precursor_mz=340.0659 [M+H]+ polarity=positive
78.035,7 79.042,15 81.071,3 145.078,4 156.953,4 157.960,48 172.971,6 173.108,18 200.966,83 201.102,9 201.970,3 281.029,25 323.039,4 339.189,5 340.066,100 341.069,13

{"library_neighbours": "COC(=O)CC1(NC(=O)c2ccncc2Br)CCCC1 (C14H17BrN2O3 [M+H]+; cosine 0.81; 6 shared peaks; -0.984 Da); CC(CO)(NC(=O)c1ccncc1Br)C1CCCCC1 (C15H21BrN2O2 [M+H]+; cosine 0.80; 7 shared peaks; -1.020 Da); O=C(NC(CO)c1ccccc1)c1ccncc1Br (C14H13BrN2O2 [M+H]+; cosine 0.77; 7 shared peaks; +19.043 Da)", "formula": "C14H18BrN3O2", "rdbe": "7", "smiles": "NC(=O)CC1(NC(=O)c2ccncc2Br)CCCCC1", "instrument": "Bruker timsTOF Pro 2", "collision_energy": "stepped 20/40/60 eV", "ccs": "171.6"}
